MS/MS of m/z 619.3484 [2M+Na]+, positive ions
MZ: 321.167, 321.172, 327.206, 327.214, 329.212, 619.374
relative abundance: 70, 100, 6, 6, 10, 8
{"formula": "C17H22N4O", "fragments": "321.167 C17H22N4NaO+", "instrument": "Bruker timsTOF Pro 2", "collision_energy": "20 eV", "ccs": "250.4"}
